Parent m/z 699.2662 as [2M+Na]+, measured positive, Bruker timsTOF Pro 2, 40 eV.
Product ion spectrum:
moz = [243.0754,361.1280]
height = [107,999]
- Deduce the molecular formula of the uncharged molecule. C18H18N4O3
- Major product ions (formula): 361.1280 C18H18N4NaO3+
- Index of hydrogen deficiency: 12
- Notes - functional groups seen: amide, benzene ring, piperidine
- Structure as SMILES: Cc1cc(C(=O)N2CCCCC2c2nc(-c3ccccc3)no2)on1
